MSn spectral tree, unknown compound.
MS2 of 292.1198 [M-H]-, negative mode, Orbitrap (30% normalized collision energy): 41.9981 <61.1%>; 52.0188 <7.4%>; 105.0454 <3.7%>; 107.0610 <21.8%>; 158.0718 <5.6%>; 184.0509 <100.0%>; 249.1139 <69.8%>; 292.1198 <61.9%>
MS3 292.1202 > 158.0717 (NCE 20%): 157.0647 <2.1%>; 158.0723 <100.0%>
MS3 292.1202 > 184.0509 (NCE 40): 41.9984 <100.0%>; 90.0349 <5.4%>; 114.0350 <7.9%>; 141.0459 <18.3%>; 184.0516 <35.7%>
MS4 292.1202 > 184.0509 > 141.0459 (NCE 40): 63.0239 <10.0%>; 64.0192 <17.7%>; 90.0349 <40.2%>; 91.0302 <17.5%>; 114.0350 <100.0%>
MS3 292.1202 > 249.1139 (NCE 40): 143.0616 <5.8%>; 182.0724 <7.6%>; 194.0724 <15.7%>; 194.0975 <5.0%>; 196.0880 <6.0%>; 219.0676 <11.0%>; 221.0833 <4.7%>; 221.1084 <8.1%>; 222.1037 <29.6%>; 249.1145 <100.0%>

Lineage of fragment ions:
C16H14N5O- -(C7H6N2O)-> C9H8N3-
C16H14N5O- -(C6H8N2)-> C10H6N3O- -(CHNO)-> C9H5N2-
C16H14N5O- -(CHNO)-> C15H13N4-
Q: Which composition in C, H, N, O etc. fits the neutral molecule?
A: C16H15N5O
Q: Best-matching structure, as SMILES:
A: C1CCc2c(C(=O)Nc3cccc(-c4ccn[nH]4)c3)n[nH]c21
